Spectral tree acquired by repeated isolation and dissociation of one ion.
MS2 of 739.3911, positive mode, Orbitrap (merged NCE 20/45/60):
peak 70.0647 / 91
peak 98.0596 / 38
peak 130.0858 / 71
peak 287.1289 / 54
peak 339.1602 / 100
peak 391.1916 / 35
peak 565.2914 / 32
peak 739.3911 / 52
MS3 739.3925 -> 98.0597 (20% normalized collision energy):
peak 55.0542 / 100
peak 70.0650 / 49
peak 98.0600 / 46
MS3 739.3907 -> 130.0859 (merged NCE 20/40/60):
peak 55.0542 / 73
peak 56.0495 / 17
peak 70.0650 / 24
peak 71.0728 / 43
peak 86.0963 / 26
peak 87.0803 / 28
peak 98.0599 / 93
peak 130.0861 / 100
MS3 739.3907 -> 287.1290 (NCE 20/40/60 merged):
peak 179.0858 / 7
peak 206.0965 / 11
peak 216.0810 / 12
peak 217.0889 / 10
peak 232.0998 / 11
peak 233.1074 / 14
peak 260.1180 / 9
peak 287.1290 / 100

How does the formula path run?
C40H51N8O6+ -(C35H43N7O5)-> C5H8NO+
C40H51N8O6+ -(C34H39N7O4)-> C6H12NO2+
C40H51N8O6+ -(C22H36N4O6)-> C18H15N4+
1. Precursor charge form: [M+H]+
2. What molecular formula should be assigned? C40H50N8O6
3. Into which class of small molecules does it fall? Amino acids, peptides, and analogues
4. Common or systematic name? Daclatasvir
5. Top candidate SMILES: COC(=O)NC(C(=O)N1CCCC1c1ncc(-c2ccc(-c3ccc(-c4cnc(C5CCCN5C(=O)C(NC(=O)OC)C(C)C)[nH]4)cc3)cc2)[nH]1)C(C)C
